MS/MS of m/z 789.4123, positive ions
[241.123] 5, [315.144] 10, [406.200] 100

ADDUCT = [2M+Na]+
FORMULA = C23H29NO4
PRECURSOR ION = C46H58N2NaO8+
FRAGMENTS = 406.200 C23H29NNaO4+; 241.123 C16H17O2+
SMILES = COc1cc(C(C)NC(=O)CC2CCCCO2)ccc1OCc1ccccc1
INSTRUMENT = Bruker timsTOF Pro 2
COLLISION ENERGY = stepped 20/40/60 eV
CCS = 279.8
